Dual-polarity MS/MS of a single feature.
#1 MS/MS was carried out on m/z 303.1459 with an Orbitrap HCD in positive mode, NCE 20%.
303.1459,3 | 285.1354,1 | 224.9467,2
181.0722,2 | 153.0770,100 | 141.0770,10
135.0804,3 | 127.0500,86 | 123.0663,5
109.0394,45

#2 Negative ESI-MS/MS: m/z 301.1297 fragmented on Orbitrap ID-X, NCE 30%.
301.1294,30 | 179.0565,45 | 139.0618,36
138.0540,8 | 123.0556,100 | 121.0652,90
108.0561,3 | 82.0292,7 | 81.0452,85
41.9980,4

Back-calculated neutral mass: 302.1386 from 303.1459 as [M+H]+, 302.1370 from 301.1297 as [M-H]-.
Neutral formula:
C15H18N4O3
Major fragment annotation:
from the [M+H]+ precursor, 153.0770 C6H9N4O+, 141.0770 C5H9N4O+, 123.0663 C5H7N4+, 109.0394 C5H5N2O+
What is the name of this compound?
N'-[(4-ethylphenoxy)acetyl]-3-methyl-1H-pyrazole-5-carbohydrazide
Give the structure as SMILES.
CCc1ccc(OCC(=O)NNC(=O)c2cc(C)[nH]n2)cc1
